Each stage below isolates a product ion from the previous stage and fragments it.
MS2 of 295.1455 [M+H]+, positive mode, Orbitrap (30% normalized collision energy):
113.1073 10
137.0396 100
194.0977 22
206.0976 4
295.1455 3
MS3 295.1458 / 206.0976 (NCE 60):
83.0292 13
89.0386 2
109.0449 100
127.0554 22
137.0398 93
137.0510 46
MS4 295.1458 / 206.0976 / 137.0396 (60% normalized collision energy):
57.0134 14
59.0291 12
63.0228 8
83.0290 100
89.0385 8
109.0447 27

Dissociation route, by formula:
C15H20FN2O3+, minus C3H7NO2 gives C12H13FNO+, minus C4H7N gives C8H6FO+
formula: C15H19FN2O3
smiles: Cc1cc(C(=O)N2CCCN(CC(=O)O)CC2)ccc1F
